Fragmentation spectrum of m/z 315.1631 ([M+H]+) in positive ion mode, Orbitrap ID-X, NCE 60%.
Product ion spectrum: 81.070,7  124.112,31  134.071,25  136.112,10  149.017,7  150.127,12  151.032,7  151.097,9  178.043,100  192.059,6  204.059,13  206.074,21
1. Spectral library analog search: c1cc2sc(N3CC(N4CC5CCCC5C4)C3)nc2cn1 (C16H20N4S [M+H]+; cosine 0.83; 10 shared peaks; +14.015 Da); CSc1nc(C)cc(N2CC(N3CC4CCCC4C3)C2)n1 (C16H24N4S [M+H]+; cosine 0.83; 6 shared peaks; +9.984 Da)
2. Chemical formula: C17H22N4S
3. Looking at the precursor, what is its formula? C17H23N4S+
4. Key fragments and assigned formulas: 206.074 C10H12N3S+; 178.043 C8H8N3S+; 124.112 C8H14N+
5. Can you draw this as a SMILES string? C1CCC2CN(C3CN(c4ncnc5c(C)csc45)C3)CC12
6. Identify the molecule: 1-{7-methylthieno[3,2-d]pyrimidin-4-yl}-3-{octahydrocyclopenta[c]pyrrol-2-yl}azetidine
